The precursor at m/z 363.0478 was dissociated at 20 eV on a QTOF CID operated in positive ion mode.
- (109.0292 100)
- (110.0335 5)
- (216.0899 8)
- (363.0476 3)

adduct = [M+H]+
formula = C16H14N2O4S2
precursor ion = C16H15N2O4S2+
smiles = Cc1occc1C(=O)Nc1ccccc1NS(=O)(=O)c1cccs1
